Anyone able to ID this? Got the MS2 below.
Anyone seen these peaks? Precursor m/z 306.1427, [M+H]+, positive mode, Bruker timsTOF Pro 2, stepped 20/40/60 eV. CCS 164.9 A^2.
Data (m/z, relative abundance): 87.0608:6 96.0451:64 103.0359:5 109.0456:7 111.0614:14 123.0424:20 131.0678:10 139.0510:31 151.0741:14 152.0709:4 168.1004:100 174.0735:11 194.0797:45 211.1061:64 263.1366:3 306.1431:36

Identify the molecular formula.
C13H18F3N3O2
Sum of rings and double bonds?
5
Functional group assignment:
urea, piperidine, trifluoromethyl
Structure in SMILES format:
Cc1ocnc1CNC(=O)N1CCCC(CC(F)(F)F)C1
